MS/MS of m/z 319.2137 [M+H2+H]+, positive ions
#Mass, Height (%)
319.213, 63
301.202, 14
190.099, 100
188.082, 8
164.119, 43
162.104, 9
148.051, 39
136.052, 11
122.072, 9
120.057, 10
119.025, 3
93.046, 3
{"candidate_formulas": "C10H24N10S (+0.5 ppm), C15H29N2O3P (-2.5 ppm), C17H24N4O2 (+2.7 ppm), C16H29ClN2O2 (-3.1 ppm), C14H25F5N2 (-9.5 ppm); 18 CHNOPSFCl formulas within 10 ppm", "formula": "C17H24N4O2", "fragments": "301.202 C17H25N4O+, 190.099 C10H12N3O+, 188.082 C10H10N3O+, 164.119 C9H14N3+, 162.104 C9H12N3+", "groups": "amide, secondary amine, pyridine, pyrrolidine", "smiles": "CN(C)c1nccc2c1CN(C(=O)C13CNCC1COC3)CC2", "instrument": "Bruker timsTOF Pro 2", "collision_energy": "stepped 20/40/60 eV", "ccs": "181.2"}
